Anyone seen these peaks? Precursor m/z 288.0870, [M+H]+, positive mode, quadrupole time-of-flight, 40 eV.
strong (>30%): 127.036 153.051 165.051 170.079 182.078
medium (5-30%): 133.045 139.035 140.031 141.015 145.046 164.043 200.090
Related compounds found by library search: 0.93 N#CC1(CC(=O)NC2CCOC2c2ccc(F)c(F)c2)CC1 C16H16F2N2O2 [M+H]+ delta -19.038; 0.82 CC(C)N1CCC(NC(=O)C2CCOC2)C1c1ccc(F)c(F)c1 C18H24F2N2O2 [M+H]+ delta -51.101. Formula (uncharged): C13H15F2NO2S. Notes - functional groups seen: amide, thioether, benzene ring, aryl fluoride. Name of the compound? rac-N-[(2R,3S)-2-(3,4-difluorophenyl)oxolan-3-yl]-2-(methylsulfanyl)acetamide. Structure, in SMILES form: CSCC(=O)NC1CCOC1c1ccc(F)c(F)c1.
